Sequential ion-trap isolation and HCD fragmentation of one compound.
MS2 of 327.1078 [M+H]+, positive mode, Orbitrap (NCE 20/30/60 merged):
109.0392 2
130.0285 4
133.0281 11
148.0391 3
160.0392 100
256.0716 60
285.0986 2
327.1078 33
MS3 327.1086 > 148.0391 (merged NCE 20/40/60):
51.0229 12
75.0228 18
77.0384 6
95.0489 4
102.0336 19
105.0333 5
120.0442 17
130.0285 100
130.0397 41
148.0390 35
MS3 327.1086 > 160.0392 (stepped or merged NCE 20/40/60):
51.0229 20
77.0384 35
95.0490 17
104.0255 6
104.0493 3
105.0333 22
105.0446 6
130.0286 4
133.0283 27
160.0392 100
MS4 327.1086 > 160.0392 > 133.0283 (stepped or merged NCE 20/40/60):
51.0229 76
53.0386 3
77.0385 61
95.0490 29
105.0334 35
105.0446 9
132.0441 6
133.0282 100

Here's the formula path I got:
C16H15N4O4+ -(C8H9N3O2)-> C8H6NO2+
C16H15N4O4+ -(C7H9N3O2)-> C9H6NO2+ -(CHN)-> C8H5O2+
1. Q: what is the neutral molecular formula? C16H14N4O4
2. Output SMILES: CC(=O)N1CC(c2nc(CN3C(=O)c4ccccc4C3=O)no2)C1
